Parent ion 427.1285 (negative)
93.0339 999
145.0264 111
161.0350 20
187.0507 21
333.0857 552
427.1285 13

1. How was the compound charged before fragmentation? [M-H]-
2. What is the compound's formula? C23H19F3N2O3
3. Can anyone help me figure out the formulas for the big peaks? 333.0857 C17H12F3N2O2-, 145.0264 C7H4F3-, 93.0339 C6H5O-
4. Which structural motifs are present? amide; benzene ring; trifluoromethyl
5. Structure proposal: O=C(NCCOc1ccccc1)c1ccccc1NC(=O)c1ccccc1C(F)(F)F
6. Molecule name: N-(2-phenoxyethyl)-2-{[2-(trifluoromethyl)benzoyl]amino}benzamide
7. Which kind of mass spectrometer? Orbitrap ID-X
8. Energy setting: NCE 30%
